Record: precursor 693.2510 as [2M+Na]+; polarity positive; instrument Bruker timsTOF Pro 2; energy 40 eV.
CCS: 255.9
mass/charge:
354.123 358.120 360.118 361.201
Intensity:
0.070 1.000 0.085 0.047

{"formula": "C16H21N3O3S"}
